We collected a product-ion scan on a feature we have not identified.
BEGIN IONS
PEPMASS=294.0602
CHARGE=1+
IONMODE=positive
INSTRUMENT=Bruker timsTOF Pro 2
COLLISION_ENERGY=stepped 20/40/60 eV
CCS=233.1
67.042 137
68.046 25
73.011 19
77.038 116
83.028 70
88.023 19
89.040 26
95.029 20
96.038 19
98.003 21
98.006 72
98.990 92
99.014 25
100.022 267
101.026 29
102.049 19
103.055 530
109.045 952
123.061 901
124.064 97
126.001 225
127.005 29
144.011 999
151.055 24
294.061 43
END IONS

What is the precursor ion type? [M+H]+. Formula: C14H12FNO3S. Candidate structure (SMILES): c1(F)ccc(CCC(=O)Nc2cc(C(=O)O)cs2)cc1.
